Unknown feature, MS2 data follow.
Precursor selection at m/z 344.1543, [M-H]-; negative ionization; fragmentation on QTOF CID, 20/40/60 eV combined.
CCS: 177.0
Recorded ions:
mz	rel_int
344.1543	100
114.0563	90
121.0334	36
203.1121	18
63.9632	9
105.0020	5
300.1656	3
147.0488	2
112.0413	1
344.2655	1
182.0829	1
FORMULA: C16H27NO5S
SMILES: C1CN(C(=O)C(C(C)C)S(=O)(=O)C2CCCCC2)CC1C(=O)O
NAME: 1-[2-(cyclohexanesulfonyl)-3-methylbutanoyl]pyrrolidine-3-carboxylic acid
